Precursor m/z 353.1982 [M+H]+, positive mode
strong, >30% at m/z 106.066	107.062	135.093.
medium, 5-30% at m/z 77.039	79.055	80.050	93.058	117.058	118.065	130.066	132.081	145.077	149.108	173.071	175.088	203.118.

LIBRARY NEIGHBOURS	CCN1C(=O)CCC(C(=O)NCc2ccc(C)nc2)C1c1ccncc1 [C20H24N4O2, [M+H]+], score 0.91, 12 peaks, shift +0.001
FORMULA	C20H24N4O2
SMILES	O=C1CCC(C(=O)NCc2ncccc2C)C(c2ccncc2)N1CC
INSTRUMENT	Bruker timsTOF Pro 2
COLLISION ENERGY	60 eV
CCS	182.2
